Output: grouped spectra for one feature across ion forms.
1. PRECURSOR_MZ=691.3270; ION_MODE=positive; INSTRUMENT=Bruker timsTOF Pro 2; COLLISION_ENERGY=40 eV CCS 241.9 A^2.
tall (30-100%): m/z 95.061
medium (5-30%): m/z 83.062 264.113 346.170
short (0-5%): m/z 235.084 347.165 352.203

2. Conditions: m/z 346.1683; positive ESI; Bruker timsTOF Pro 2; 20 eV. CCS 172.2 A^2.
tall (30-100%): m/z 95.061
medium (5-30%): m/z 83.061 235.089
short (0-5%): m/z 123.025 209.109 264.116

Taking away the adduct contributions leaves 345.1599 from 691.3270 as [2M+H]+, 345.1610 from 346.1683 as [M+H]+.
{"formula": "C17H20FN5O2", "fragments": "from the [2M+H]+ precursor, 83.062 C4H7N2+", "name": "4-(3-fluorobenzoyl)-N-[(3-methyl-1H-pyrazol-4-yl)methyl]piperazine-1-carboxamide", "smiles": "Cc1[nH]ncc1CNC(=O)N1CCN(C(=O)c2cccc(F)c2)CC1"}
